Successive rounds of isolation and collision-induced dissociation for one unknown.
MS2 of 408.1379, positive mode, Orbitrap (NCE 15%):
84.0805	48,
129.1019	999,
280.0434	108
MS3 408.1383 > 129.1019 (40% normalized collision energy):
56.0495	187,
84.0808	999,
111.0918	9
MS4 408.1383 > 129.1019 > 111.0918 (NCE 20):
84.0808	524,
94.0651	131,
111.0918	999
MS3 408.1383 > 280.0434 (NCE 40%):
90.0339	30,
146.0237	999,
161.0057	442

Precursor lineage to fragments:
C22H22N3O3S+ -(C16H9NO2S)-> C6H13N2O+ -(H2O)-> C6H11N2+
C22H22N3O3S+ -(C6H12N2O)-> C16H10NO2S+
ADDUCT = [M+H]+
FORMULA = C22H21N3O3S
SMILES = C1CCCNC(=O)C1NC(=O)c1ccccc1NC(=O)c1cc2ccccc2s1
NAME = ANA-12
